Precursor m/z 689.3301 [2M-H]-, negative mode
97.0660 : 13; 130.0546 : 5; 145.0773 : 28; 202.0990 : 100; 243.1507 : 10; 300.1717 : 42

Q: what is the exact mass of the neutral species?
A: 345.1689
Q: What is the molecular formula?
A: C18H23N3O4
Q: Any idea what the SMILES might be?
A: CNC(=O)Cn1ccc2ccc(NC(=O)C(C(=O)O)C(C)(C)C)cc21
Q: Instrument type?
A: Bruker timsTOF Pro 2
Q: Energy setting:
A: 60 eV
Q: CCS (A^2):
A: 254.7
